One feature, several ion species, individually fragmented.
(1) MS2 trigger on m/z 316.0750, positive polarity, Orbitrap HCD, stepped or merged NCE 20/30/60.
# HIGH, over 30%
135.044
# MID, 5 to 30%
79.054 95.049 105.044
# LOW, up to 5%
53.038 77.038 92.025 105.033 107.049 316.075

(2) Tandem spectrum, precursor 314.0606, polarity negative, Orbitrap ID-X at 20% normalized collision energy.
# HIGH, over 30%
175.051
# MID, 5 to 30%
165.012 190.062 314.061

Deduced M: 315.0677 from 316.0750 as [M+H]+; 315.0679 from 314.0606 as [M-H]-.
formula: C15H13N3O3S
fragments: from the [M+H]+ precursor, 135.044 C8H7O2+; 95.049 C6H7O+; 79.054 C6H7+; 77.038 C6H5+
smiles: COc1ccccc1C(=O)Nc1nnc(Cc2cccs2)o1
